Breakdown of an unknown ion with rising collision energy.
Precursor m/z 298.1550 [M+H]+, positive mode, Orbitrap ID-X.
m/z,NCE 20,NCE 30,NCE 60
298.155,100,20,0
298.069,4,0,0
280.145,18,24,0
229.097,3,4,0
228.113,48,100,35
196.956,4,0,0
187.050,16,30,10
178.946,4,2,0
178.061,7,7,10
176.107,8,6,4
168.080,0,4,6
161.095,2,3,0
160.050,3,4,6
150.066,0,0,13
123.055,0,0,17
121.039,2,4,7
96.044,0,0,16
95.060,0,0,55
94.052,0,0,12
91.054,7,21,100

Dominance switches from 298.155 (C17H20N3O2+) to 91.054 (C7H7+) across the collision energy range.
1. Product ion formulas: 280.145 C17H18N3O+; 228.113 C13H14N3O+; 187.050 C10H7N2O2+; 178.061 C8H8N3O2+; 150.066 C7H8N3O+; 123.055 C6H7N2O+; 95.060 C5H7N2+; 94.052 C5H6N2+
2. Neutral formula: C17H19N3O2
3. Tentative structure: CC(C)C(=O)Nc1cc(C(=O)NCc2ccccc2)ccn1
